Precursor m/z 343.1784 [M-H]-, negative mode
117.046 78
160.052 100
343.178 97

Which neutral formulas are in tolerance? C18H24N4O3 (+2.4 ppm), C9H29N8O2PS (-4.4 ppm), C12H25N8O2P (+5.4 ppm), C14H30ClFN2O4 (-6.2 ppm), C15H30F2O4S (+6.9 ppm); 41 CHNOPSFCl formulas within 10 ppm. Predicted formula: C18H24N4O3. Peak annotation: 160.052 C8H6N3O-; 117.046 C7H5N2-. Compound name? N-ethyl-3-[(2H-indazol-3-yl)formamido]-N-[(oxolan-3-yl)methyl]propanamide. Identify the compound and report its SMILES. CCN(CC1CCOC1)C(=O)CCNC(=O)c1[nH]nc2ccccc12. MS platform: Bruker timsTOF Pro 2. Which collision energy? stepped 20/40/60 eV. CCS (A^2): 179.9.
